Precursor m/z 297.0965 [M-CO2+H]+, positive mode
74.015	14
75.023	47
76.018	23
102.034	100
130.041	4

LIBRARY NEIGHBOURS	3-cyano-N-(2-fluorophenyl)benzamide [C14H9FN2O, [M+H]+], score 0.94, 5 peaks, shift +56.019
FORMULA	C15H21BrN2O2
PRECURSOR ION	C14H22BrN2+
FRAGMENTS	102.034 C7H4N+, 76.018 C5H2N+, 75.023 C6H3+, 74.015 C6H2+
GROUPS	alcohol, urea, benzene ring, pyrrolidine, aryl bromide
SMILES	CC(C)(O)C1CCCN1C(=O)NCc1ccc(Br)cc1
INSTRUMENT	Bruker timsTOF Pro 2
COLLISION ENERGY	60 eV
CCS	156.7
